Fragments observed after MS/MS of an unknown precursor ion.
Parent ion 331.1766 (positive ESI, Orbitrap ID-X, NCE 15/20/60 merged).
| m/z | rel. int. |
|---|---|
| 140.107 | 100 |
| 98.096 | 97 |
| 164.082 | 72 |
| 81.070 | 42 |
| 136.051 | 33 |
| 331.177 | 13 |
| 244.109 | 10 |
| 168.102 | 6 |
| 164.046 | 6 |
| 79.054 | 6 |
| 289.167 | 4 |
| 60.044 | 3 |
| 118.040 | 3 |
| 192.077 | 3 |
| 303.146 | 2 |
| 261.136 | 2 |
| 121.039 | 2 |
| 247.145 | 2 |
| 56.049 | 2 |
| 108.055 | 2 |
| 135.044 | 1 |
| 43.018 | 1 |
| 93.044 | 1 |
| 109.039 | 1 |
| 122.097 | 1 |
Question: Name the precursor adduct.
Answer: [M+H]+
Question: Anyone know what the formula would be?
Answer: C17H22N4O3
Question: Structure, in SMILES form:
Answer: CCOc1ncccc1-c1noc(C(NC(C)=O)C2CCCC2)n1
